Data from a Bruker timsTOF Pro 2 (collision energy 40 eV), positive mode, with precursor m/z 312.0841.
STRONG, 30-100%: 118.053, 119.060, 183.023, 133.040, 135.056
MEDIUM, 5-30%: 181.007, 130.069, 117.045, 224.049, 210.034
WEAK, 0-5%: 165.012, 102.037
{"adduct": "[M+H]+", "formula": "C13H17N3O2S2", "smiles": "CC1SCCN(S(=O)(=O)c2c[nH]c3ncccc23)C1C"}
